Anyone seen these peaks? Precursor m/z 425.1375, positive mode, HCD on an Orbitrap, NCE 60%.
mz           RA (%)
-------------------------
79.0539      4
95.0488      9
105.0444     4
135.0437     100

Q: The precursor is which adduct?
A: [M+H]+
Q: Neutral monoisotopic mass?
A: 424.1302
Q: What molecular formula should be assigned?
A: C22H21ClN4O3
Q: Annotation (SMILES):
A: COc1ccccc1C(=O)N1CCN(c2ccc(=O)n(-c3cccc(Cl)c3)n2)CC1
Q: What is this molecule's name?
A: 2-(3-CHLOROPHENYL)-6-[4-(2-METHOXYBENZOYL)PIPERAZIN-1-YL]-2,3-DIHYDROPYRIDAZIN-3-ONE
